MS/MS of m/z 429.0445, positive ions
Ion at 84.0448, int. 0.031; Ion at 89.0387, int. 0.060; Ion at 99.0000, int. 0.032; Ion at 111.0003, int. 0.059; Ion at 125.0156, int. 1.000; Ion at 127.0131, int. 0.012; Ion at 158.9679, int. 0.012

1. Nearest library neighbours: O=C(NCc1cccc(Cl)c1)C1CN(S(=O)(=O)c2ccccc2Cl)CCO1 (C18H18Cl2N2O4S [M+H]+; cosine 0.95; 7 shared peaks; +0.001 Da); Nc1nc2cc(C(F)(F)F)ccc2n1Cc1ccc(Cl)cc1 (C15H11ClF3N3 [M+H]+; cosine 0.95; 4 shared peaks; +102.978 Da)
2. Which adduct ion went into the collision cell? [M+H]+
3. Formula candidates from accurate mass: C18H18Cl2N2O4S (+1.8 ppm), C17H18ClN2O5PS (+2.3 ppm), C19H16ClF2O5P (-4.6 ppm), C16H17ClF3O6P (-7.3 ppm); 341 CHNOPSFCl formulas within 10 ppm
4. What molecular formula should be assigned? C18H18Cl2N2O4S
5. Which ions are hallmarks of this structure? 125.0156 = chlorobenzyl
6. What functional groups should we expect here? amide; sulfonamide; benzene ring; morpholine; aryl chloride
7. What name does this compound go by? 4-(2-chlorobenzenesulfonyl)-N-[(2-chlorophenyl)methyl]morpholine-2-carboxamide
8. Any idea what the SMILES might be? O=C(NCc1ccccc1Cl)C1CN(S(=O)(=O)c2ccccc2Cl)CCO1
9. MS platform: Bruker timsTOF Pro 2
10. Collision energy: 60 eV
11. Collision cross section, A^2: 189.6
